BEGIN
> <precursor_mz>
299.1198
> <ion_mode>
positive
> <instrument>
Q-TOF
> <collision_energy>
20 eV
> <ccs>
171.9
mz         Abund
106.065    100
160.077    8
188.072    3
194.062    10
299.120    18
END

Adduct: [M+H]+
Neutral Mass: 298.1118
Formula: C17H15FN2O2
Fragments: 194.062 C10H9FNO2+; 188.072 C11H10NO2+; 106.065 C7H8N+
Groups: amide, lactam, benzene ring, aryl fluoride
Smiles: N(C(=O)C1CC(=O)N(c2ccccc2)C1)c1ccc(F)cc1
Name: N-(4-fluorophenyl)-5-oxo-1-phenylpyrrolidine-3-carboxamide
